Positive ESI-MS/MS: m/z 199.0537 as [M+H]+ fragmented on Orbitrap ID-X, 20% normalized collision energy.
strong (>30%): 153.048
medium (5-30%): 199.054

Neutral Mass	198.0463
Formula	C8H10N2O2S
Precursor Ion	C8H11N2O2S+
Fragments	153.048 C7H9N2S+
Neutral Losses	CH2O2 (formic acid (or H2O + CO)) to 153.048
Smiles	Nc1nc2c(s1)CCCC2C(=O)O
